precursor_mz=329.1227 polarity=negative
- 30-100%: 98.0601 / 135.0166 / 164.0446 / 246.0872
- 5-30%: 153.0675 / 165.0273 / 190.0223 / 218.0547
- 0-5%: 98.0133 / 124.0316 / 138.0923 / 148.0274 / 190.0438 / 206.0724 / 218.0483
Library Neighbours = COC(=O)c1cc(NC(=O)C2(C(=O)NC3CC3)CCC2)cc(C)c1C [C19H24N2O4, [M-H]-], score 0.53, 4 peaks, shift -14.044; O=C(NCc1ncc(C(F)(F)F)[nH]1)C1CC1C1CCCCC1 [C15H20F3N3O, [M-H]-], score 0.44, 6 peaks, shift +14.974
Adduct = [M-H]-
Formula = C14H17F3N4O2
Groups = amide, imidazole, trifluoromethyl
Smiles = O=C(NCc1nc(C(F)(F)F)c[nH]1)C1(C(=O)NC2CC2)CCC1
Instrument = Bruker timsTOF Pro 2
Collision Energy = 40 eV
Ccs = 194.4
